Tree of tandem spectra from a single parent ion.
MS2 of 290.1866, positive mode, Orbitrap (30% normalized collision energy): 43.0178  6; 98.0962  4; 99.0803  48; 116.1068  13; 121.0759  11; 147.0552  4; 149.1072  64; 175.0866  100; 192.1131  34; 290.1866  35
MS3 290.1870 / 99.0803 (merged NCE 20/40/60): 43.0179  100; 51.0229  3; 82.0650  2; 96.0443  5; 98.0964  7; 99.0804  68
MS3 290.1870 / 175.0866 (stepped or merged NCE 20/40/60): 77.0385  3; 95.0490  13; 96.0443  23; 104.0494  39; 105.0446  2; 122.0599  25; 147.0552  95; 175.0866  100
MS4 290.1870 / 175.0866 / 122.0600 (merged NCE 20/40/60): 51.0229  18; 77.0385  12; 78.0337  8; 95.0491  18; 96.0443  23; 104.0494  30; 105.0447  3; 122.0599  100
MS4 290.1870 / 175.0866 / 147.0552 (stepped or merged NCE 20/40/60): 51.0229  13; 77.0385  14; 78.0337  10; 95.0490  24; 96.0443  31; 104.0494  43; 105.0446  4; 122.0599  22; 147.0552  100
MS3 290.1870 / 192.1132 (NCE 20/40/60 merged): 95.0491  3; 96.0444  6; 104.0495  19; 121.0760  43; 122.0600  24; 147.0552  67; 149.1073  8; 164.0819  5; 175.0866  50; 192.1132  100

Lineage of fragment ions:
C16H24N3O2+, minus C10H13N3O gives C6H11O+
C16H24N3O2+, minus C6H13NO gives C10H11N2O+, minus C3H3N gives C7H8NO+
C16H24N3O2+, minus C6H13NO gives C10H11N2O+, minus C2H4 gives C8H7N2O+
C16H24N3O2+, minus C6H10O gives C10H14N3O+
1. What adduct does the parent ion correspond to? [M+H]+
2. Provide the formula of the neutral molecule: C16H23N3O2
3. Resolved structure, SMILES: CC1OCCC1(C)NC(=O)Nc1ccc(C2CCC2)cn1
